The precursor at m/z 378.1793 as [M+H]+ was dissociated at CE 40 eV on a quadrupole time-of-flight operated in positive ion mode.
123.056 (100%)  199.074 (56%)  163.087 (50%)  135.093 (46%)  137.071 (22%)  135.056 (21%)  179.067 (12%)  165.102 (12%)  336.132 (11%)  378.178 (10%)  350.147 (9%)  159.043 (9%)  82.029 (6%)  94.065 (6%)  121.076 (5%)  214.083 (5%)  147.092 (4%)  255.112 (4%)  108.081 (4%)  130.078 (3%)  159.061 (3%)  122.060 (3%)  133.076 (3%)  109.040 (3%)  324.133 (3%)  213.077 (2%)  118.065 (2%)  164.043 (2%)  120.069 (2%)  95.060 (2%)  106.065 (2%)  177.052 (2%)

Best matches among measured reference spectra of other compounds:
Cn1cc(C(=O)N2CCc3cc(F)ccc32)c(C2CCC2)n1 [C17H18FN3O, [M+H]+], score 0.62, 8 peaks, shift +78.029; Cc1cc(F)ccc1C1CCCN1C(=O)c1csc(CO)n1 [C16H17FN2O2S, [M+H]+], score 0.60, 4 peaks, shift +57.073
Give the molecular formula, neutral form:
C20H22F3N3O
Identify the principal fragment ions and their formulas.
199.074 C11H10F3+; 163.087 C9H11N2O+; 137.071 C7H9N2O+; 135.056 C7H7N2O+; 123.056 C6H7N2O+
Suggested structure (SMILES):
Cn1cc(C(=O)N2CCC(c3ccc(C(F)(F)F)cc3)C2)c(C2CCC2)n1
